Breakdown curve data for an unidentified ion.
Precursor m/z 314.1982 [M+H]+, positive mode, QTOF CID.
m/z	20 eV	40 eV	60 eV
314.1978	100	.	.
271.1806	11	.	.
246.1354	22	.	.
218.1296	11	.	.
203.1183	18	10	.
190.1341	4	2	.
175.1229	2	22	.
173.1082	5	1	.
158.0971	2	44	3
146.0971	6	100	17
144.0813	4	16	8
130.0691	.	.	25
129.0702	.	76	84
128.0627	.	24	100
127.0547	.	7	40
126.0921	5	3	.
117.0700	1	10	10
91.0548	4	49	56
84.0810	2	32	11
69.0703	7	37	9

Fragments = 246.1354 C12H16N5O+, 117.0700 C9H9+, 91.0548 C7H7+, 84.0810 C5H10N+, 69.0703 C5H9+
Formula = C17H23N5O
Smiles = CC(NC(=O)Cn1nnnc1CCCc1ccccc1)C1CC1
Name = N-(1-cyclopropylethyl)-2-[5-(3-phenylpropyl)-1H-1,2,3,4-tetrazol-1-yl]acetamide
